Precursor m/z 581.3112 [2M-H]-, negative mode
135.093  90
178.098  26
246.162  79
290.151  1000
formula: C15H21N3O3
groups: carboxylic acid, amide, pyrrolidine, pyrazole
smiles: CC1(C(=O)O)CCN(C(=O)c2ccn(C3CCCC3)n2)C1
instrument: Bruker timsTOF Pro 2
collision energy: 20/40/60 eV combined
ccs: 226.3
